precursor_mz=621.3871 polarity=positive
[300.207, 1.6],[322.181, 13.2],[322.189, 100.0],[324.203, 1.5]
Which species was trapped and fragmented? [2M+Na]+
Give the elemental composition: C18H25N3O
MS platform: Bruker timsTOF Pro 2
Collision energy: 20 eV
CCS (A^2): 248.7
